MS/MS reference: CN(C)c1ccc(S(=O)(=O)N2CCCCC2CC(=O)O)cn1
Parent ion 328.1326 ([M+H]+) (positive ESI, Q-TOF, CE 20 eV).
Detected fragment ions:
strong (>30%): 185.038 [C7H9N2O2S+] 328.133 [C14H22N3O4S+]
medium (5-30%): 84.081 [C5H10N+] 121.077 [C7H9N2+] 137.071 203.049 268.112 [C12H18N3O2S+]
weak (<5%): 142.087 [C7H12NO2+] 187.054 [C7H11N2O2S+]
Collision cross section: 173.6
